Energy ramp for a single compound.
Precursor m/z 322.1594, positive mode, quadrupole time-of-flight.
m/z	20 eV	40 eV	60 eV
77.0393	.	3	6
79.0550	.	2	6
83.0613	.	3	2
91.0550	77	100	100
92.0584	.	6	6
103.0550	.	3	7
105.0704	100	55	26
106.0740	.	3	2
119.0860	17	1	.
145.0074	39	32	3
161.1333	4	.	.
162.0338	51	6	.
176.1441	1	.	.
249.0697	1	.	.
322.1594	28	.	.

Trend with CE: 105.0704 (C8H9+) dominant early, 91.0550 (C7H7+) dominant late.
- Adduct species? [M+H]+
- Propose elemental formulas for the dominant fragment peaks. 145.0074 C4H5N2O2S+, 119.0860 C9H11+, 105.0704 C8H9+, 91.0550 C7H7+
- Top-ranked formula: C16H23N3O2S
- Propose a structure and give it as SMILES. CC(C)C(CNS(=O)(=O)c1cnn(C)c1)Cc1ccccc1
